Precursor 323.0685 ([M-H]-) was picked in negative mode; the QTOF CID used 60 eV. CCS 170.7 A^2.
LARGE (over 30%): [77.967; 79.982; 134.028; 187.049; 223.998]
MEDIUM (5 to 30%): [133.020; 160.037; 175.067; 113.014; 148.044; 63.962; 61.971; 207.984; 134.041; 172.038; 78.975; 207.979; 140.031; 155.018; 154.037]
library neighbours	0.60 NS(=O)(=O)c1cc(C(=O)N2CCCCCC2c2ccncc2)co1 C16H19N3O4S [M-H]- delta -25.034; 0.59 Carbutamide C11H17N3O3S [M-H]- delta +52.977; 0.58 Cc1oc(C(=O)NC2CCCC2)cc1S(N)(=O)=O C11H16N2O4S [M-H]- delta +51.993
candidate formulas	C12H15F3N2O3S (+0.7 ppm), C15H14F2N2O2S (+4.2 ppm), C14H16ClF3O3 (+5.5 ppm), C17H15ClF2O2 (+9.0 ppm), C8H11F3N8OS (+9.0 ppm); 86 CHNOPSFCl formulas within 10 ppm
formula	C12H15F3N2O3S
name	4-(3-hydroxypiperidin-1-yl)-3-(trifluoromethyl)benzene-1-sulfonamide
smiles	NS(=O)(=O)c1ccc(N2CCCC(O)C2)c(C(F)(F)F)c1
